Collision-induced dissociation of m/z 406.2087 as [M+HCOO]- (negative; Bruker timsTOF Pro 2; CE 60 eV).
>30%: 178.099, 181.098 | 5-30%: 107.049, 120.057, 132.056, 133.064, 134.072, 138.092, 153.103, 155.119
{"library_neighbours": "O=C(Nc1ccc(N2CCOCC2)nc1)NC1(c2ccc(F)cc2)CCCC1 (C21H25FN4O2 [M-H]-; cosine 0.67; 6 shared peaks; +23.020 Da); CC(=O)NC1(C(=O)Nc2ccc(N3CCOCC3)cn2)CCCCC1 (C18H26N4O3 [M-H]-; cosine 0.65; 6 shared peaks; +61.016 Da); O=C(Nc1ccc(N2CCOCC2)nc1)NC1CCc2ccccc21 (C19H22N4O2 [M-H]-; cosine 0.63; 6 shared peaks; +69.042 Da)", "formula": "C18H27N5O3", "smiles": "c1nc(N2CCOCC2)ccc1NC(=O)NC1CCCCCC1C(N)=O"}
